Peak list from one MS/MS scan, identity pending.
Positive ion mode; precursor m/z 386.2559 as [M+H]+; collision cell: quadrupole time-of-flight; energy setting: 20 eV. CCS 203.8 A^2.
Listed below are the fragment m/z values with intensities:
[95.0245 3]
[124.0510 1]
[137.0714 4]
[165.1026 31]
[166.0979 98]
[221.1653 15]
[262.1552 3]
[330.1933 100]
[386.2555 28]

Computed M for [M+H]+: 386.2559 - 1.0073 = 385.2486
Taking C21H31N5O2 from the 31 candidates at 10 ppm (+2.2 ppm error, RDBE 9).
Annotated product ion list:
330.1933 C17H24N5O2+, loss of butene (C4H8)
221.1653 C13H21N2O+, loss of C8H11N3O
166.0979 C8H12N3O+, loss of C13H20N2O
165.1026 C9H13N2O+, loss of C12H19N3O
137.0714 C7H9N2O+, loss of C14H23N3O
Rough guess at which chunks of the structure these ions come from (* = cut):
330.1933 *n1cc(C2N(C(=O)c3ccnn3CCC)CC23CCOCC3)cn1
221.1653 *C(c1cnn(C(C)(C)C)c1)C1(*)CCOCC1
166.0979 *CN(*)C(=O)c1ccnn1CCC
137.0714 *C(=O)c1ccnn1CCC
Record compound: 1-(1-tert-butyl-1H-pyrazol-4-yl)-2-(1-propyl-1H-pyrazole-5-carbonyl)-7-oxa-2-azaspiro[3.5]nonane [C21H31N5O2] CCCn1nccc1C(=O)N1CC2(CCOCC2)C1c1cnn(C(C)(C)C)c1
